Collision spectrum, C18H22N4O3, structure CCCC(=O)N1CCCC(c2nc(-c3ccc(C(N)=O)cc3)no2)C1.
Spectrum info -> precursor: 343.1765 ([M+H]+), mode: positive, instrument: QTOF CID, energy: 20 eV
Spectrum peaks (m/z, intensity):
|mz|abundance|
|---:|---:|
|84.081|7|
|112.076|17|
|154.123|8|
|182.118|15|
|256.109|2|
|273.135|100|
|326.150|6|
|343.177|78|
CCS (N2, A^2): 183.8
